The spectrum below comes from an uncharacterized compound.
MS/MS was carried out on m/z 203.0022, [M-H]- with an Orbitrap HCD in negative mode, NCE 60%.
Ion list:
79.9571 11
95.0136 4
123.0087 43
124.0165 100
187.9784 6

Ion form [M-H]-; neutral M computed as 203.0022 + 1.0073 = 204.0095.
Within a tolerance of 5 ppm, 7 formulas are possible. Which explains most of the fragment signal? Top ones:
C7H8O5S +1.1 ppm, 100%
C5H10F2O2S2 +2.2 ppm, 91%
C6H6FN2O3P -2.6 ppm, 94%
C9H5N2O2P +3.0 ppm, 6%
With C7H8O5S, the peak at m/z 79.9571 becomes O3S-; with C6H6FN2O3P it stays unassigned.
Result: C7H8O5S explains the most MS/MS signal at +1.1 ppm, RDBE 4.
Given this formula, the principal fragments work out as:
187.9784 C6H4O5S-, loss of a methyl radical (CH3)
79.9571 O3S-, loss of C7H7O2; SO3 radical anion
The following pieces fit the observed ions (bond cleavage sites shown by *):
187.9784 *Oc1cc(S(=O)(=O)O)ccc1O
79.9571 *S(=O)(=O)O
Thus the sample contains 4-hydroxy-3-methoxybenzenesulfonic acid (C7H8O5S), drawn as COc1cc(S(=O)(=O)O)ccc1O.
Which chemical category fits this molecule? Methoxyphenols
